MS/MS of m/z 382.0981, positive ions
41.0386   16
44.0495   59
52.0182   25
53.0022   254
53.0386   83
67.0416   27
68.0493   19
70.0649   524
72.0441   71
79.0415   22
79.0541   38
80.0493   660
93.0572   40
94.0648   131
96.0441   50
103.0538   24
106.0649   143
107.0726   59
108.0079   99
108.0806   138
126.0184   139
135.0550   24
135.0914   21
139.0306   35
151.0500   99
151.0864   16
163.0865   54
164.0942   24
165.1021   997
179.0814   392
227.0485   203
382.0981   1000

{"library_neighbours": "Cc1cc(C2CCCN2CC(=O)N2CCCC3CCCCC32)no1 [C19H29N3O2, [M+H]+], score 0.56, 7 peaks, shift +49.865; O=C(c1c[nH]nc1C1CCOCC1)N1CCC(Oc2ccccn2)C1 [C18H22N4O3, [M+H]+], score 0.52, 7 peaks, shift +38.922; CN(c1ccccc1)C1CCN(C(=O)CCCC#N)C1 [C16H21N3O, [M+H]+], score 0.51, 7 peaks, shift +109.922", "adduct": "[M+H]+", "neutral_mass": "381.0914", "candidate_formulas": "C17H20ClN3O3S (-1.5 ppm), C10H19F4N5O2S2 (-2.1 ppm), C10H20ClN9OS2 (-3.3 ppm), C16H17FN3O5P (+4.8 ppm); 73 CHNOPSFCl formulas within 5 ppm", "formula": "C17H20ClN3O3S", "smiles": "N(CCc1ccc(Cl)cc1)S(=O)(=O)c1cc2n(c1)CCCN(C)C2=O", "name": "N-[2-(4-CHLOROPHENYL)ETHYL]-2-METHYL-1-OXO-1H,2H,3H,4H,5H-PYRROLO[1,2-A][1,4]DIAZEPINE-8-SULFONAMIDE", "instrument": "Orbitrap ID-X, MSn scans merged into one pseudo-MS2", "collision_energy": "NCE 20/40/45/60 merged"}
